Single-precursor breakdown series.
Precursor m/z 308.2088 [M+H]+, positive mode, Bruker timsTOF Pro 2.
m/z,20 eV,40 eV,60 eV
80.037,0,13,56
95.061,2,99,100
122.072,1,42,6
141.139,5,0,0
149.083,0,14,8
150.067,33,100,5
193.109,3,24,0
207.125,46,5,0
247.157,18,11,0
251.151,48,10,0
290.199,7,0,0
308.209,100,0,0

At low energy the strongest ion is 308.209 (C15H26N5O2+), but at high energy 95.061 (C5H7N2+) outgrows it.
Question: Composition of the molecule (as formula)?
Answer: C15H25N5O2
Question: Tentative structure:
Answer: CC1CN(C(=O)c2cnc(N(C)C)cn2)CC(C)N1CCO
